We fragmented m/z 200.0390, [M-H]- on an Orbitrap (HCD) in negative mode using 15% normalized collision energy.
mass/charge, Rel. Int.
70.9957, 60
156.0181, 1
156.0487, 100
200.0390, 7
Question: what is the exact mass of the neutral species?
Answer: 201.0460
Question: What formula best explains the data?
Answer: C8H11NO3S
Question: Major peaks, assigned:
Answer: 156.0487 C7H10NOS-
Question: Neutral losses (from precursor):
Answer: CO2 (carbon dioxide) to 156.0487
Question: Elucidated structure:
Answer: COC(C)c1nc(C)c(C(=O)O)s1
